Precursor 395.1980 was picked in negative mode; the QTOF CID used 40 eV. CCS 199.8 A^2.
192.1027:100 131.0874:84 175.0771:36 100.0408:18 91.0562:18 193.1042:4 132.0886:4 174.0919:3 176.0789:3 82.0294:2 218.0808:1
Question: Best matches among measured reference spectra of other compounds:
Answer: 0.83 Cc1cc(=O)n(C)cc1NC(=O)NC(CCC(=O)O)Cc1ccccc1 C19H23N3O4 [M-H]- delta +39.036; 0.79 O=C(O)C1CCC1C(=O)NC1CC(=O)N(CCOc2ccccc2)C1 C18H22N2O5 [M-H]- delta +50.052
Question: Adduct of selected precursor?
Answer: [M-H]-
Question: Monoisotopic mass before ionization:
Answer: 396.2049
Question: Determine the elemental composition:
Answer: C23H28N2O4
Question: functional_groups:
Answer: carboxylic acid, alcohol, urea, benzene ring, pyrrolidine
Question: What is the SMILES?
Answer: O=C(O)CCC(Cc1ccccc1)NC(=O)N1CCC(CO)(c2ccccc2)C1
Question: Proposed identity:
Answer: 4-{[3-(hydroxymethyl)-3-phenylpyrrolidine-1-carbonyl]amino}-5-phenylpentanoic acid
